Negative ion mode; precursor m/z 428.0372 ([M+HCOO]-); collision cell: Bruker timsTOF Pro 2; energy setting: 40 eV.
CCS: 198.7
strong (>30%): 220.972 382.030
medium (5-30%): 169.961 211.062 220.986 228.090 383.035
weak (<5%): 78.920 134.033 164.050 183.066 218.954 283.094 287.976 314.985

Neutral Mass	383.0382
Formula	C17H14BrN5O
Smiles	O=C(Nc1cnc(C2CC2)nc1)c1cn(-c2ccc(Br)cc2)cn1
